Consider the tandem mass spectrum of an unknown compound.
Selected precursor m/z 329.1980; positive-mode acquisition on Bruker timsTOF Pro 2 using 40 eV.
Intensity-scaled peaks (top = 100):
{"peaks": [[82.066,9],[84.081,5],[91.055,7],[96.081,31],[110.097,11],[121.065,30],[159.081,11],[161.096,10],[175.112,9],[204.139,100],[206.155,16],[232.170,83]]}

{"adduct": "[M+H]+", "neutral_mass": "328.1899", "precursor_ion": "C18H25N4O2+", "fragments": "232.170 C15H22NO+; 206.155 C13H20NO+; 204.139 C13H18NO+; 121.065 C8H9O+; 96.081 C6H10N+", "diagnostic_ions": "91.055 = benzyl/tropylium; 84.081 = tetrahydropyridinium (piperidine type)", "formula": "C18H24N4O2", "rdbe": "9", "groups": "amide; methoxy; benzene ring; piperidine", "smiles": "c1ccc(OC)c(CC2CCN(C(=O)C(C)n3cncn3)CC2)c1"}
